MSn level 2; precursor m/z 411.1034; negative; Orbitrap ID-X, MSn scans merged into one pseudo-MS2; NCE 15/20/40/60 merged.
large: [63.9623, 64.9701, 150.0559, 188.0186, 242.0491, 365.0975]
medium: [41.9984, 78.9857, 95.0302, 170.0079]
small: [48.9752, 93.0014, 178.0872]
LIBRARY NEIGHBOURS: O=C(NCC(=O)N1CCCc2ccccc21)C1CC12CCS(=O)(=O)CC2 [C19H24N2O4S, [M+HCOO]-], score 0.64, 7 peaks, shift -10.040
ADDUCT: [M+HCOO]-
CANDIDATE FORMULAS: C17H19FN2O4S (+0.7 ppm), C10H14ClF3N10 (+2.3 ppm), C18H20F2N2S2 (+4.4 ppm), C13H18F3N4O3P (-4.5 ppm); 65 CHNOPSFCl formulas within 5 ppm
FORMULA: C17H19FN2O4S
RDBE: 9
SMILES: COc1cccc(C(=O)NCCS(=O)(=O)NCc2ccc(F)cc2)c1
